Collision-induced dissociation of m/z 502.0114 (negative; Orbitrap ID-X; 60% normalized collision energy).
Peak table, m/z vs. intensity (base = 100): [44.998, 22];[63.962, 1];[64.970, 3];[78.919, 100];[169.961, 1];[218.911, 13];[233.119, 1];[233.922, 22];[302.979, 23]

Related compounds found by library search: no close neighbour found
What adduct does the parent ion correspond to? [M+HCOO]-
What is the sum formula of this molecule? C17H20BrN3O3S2
Exercise: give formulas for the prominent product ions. 233.922 C6H5BrNO2S-; 218.911 C6H4BrO2S-; 78.919 Br-
If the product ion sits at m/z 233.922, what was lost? C12H16N2O3S
Which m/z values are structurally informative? 78.919 = bromide
RDBE: 9
Proposed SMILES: CC(NC(=O)N1CCN(S(=O)(=O)c2cccc(Br)c2)CC1)c1cccs1
